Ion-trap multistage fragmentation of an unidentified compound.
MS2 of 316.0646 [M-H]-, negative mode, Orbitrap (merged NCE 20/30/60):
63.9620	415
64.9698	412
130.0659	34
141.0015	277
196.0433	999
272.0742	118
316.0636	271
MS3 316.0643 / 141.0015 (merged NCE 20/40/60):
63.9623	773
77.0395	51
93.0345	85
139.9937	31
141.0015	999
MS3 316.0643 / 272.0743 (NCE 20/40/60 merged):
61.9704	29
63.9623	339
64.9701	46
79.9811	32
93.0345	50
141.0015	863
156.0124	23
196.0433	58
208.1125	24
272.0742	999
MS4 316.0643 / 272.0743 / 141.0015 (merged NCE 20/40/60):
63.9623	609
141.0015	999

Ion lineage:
C16H14NO4S-, minus C10H9NO2 gives C6H5O2S-
C16H14NO4S-, minus CO2 gives C15H14NO2S-, minus C9H9N gives C6H5O2S-
Determine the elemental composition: C16H15NO4S
Enter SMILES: O=C(O)c1cccc(S(=O)(=O)N2CCc3ccccc3C2)c1
